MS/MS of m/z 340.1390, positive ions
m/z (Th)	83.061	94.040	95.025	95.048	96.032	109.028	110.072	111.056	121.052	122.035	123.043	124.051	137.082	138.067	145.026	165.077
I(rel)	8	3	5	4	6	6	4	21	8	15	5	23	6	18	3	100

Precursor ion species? [M+H]+
MolecularFormula: C15H16F3N5O
Identify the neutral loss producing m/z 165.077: C8H8F3N
Structure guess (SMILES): CN(Cc1cc(F)c(F)c(F)c1)C(=O)Nc1cncnc1N(C)C
Instrument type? Bruker timsTOF Pro 2
Which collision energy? 60 eV
CCS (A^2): 174.7
